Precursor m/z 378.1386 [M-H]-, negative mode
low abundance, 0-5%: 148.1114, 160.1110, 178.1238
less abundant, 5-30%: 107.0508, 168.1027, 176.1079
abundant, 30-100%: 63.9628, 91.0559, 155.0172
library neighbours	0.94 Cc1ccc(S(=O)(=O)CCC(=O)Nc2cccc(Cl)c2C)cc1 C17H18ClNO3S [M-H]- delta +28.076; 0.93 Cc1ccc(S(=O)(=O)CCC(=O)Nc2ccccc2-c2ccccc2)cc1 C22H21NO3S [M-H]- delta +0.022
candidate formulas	C14H28F3NO3S2 (-1.0 ppm), C19H23ClFN3O2 (-1.1 ppm), C19H25NO5S (+1.4 ppm), C13H23F5N3O2P (+2.8 ppm); 91 CHNOPSFCl formulas within 10 ppm
formula	C19H25NO5S
smiles	Cc1ccc(S(=O)(=O)CCC(=O)N2C(C(=O)O)CC3CCCCC32)cc1
instrument	Bruker timsTOF Pro 2
collision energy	60 eV
ccs	187.4
